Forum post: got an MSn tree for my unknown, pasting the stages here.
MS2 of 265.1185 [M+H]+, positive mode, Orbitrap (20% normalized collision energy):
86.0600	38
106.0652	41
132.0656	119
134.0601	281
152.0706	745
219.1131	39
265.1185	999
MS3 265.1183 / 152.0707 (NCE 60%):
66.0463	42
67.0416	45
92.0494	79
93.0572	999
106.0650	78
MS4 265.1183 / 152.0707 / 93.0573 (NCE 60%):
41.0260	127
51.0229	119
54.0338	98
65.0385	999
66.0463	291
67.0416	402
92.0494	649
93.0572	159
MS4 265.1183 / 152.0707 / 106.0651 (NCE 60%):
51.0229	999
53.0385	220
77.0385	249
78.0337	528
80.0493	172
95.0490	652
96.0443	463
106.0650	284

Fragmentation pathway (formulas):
C13H17N2O4+, minus C5H7NO2 gives C8H10NO2+, minus C2H3O2 gives C6H7N+
C13H17N2O4+, minus C5H7NO2 gives C8H10NO2+, minus CH2O2 gives C7H8N+
Molecular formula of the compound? C13H16N2O4. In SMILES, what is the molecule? O=C(O)C1COCCN1C(=O)CCc1cccnc1.
